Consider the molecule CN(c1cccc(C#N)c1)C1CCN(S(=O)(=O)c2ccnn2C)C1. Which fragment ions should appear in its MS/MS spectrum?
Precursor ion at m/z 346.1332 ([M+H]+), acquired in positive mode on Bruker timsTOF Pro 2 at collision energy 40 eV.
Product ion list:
strong (>30%): 145.007 97.040
medium (5-30%): 133.077 159.092 118.053 157.075 172.089 185.108 173.096 147.003
weak (<5%): 214.065 145.077
CCS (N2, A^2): 179.8
